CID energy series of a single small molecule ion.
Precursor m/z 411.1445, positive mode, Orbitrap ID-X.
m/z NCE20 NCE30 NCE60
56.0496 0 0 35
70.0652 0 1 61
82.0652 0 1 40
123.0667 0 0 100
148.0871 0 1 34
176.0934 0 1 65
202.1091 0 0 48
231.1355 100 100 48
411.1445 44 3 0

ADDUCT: [M+H]+
FRAGMENTS: 231.1355 C11H15N6+; 202.1091 C10H12N5+; 176.0934 C8H10N5+; 82.0652 C5H8N+; 70.0652 C4H8N+; 56.0496 C3H6N+
FORMULA: C19H19ClN8O
SMILES: C1CN(c2cncc3nc(C)nn23)CCN1Cc1nc2ccc(Cl)cc2c(=O)[nH]1
